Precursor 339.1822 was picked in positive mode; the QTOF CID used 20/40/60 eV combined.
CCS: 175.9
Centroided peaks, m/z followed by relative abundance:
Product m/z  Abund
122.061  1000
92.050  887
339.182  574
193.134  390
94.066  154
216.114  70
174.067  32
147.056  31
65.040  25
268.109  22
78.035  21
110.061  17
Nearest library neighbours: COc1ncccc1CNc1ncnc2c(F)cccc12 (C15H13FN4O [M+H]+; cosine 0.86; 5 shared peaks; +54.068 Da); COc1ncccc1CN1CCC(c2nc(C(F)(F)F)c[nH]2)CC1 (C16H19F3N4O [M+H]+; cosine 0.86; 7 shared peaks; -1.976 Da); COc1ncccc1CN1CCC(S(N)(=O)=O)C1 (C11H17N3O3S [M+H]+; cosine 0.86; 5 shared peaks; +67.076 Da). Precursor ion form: [M+H]+. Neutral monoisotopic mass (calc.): 338.1743. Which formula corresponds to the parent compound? C19H22N4O2. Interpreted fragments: 193.134 C11H17N2O+, 122.061 C7H8NO+, 92.050 C6H6N+. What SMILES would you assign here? N(Cc1nc2ccccc2c(=O)[nH]1)(Cc1cccnc1OC)C(C)C.
